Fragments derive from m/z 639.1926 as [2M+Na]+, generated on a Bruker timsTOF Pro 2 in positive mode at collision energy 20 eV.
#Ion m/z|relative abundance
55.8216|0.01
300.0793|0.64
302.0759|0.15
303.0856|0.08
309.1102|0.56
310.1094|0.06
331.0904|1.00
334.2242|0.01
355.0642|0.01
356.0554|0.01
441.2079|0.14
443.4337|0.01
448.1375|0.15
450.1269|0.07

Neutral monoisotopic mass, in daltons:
308.1022
Neutral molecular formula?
C15H12N6O2
RDBE:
13
Substructures:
benzene ring; pyrimidine
Output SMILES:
Cc1cnc(Cn2cnc3c(nnn3-c3ccccc3)c2=O)o1
